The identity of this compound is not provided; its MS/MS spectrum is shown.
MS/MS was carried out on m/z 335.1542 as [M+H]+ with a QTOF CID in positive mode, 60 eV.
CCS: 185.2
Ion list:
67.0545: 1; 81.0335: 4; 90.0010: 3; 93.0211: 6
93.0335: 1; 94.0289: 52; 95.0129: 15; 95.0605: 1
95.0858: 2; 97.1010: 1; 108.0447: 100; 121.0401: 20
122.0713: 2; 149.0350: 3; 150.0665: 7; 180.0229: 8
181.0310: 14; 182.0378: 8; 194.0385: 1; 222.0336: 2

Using [M+H]+, the arithmetic 335.1542 - 1.0073 gives 334.1469 Da for M.
The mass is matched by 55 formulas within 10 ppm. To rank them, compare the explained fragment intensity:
C16H22N4O2S +1.7 ppm, 100%
C11H23ClN8S +4.3 ppm, 100%
C9H19FN10OS +6.3 ppm, 100%
C13H20F2N4O4 +5.0 ppm, 99%
Coverage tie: C16H22N4O2S and C11H23ClN8S. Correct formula C16H22N4O2S, mass error +1.7 ppm, RDBE 8.
Fragment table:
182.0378 C7H8N3OS+, loss of C9H15NO
180.0229 C7H6N3OS+, loss of C9H17NO
150.0665 C7H8N3O+, loss of C9H15NOS
81.0335 C5H5O+, loss of C11H18N4OS
Bond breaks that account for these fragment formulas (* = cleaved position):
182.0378 *Sc1nnc(-c2ccco2)n1C
180.0229 *Sc1nnc(-c2ccco2)n1C
150.0665 *c1nnc(-c2ccco2)n1C
Formula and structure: C16H22N4O2S; Cn1c(SCC(=O)NC2CCCCCC2)nnc1-c1ccco1
